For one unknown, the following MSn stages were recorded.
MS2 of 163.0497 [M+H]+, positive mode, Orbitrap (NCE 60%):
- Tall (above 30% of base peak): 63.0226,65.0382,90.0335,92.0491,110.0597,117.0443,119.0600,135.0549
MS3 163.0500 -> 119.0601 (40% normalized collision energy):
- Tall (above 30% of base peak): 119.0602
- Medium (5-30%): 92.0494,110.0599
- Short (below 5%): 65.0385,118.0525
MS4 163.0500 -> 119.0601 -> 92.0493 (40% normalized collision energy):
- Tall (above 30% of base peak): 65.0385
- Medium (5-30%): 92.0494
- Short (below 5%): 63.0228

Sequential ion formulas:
C8H7N2O2+ -(CO2)-> C7H7N2+ -(CHN)-> C6H6N+
Question: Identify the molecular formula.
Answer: C8H6N2O2
Question: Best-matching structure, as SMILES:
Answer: O=C(O)c1cnc2[nH]ccc2c1
